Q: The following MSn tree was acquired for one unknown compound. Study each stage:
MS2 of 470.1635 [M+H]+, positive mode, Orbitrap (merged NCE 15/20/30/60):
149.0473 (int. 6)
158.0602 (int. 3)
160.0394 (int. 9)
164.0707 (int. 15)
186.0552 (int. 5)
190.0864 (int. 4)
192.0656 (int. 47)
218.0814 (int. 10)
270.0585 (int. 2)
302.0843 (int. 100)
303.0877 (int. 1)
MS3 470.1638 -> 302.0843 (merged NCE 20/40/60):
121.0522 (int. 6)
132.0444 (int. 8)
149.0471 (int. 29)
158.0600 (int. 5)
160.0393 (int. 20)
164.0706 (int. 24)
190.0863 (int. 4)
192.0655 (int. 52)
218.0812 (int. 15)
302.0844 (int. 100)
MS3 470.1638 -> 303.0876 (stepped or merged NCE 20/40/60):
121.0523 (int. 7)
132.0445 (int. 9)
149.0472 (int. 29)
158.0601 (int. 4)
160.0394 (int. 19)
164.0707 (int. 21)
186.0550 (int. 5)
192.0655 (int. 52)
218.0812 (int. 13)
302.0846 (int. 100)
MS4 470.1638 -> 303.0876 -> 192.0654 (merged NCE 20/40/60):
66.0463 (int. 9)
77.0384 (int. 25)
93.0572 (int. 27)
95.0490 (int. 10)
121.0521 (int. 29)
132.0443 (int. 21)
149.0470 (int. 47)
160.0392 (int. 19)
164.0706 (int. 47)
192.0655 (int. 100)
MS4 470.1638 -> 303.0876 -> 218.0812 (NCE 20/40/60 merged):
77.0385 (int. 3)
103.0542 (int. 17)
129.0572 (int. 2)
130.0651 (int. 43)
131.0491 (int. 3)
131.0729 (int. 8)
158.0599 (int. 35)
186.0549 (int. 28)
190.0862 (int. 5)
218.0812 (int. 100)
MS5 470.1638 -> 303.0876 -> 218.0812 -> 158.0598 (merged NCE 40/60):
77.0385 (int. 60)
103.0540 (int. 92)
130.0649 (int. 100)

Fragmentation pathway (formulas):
C25H28NO6S+ -(C9H12O3)-> C16H16NO3S+
What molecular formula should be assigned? C25H27NO6S
How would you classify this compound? Phenylquinolines
Predicted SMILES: COC(=O)C1=C(C)NC2=C(C(=O)CC(c3cccs3)C2)C1c1ccc(OC)c(OC)c1OC
